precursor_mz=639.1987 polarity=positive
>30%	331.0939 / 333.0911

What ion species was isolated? [2M+Na]+
Suggest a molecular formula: C14H17ClN4O2
Elemental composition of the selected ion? C28H34Cl2N8NaO4+
Instrument: Bruker timsTOF Pro 2
Which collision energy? 40 eV
Collision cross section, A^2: 255.2
